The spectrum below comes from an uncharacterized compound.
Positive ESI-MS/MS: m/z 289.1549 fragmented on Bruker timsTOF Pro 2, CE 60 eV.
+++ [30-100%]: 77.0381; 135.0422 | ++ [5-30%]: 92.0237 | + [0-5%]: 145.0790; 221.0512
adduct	[M+H]+
formula	C16H20N2O3
smiles	COc1ccccc1C(=O)N1CCN(C(=O)C2CC2)CC1
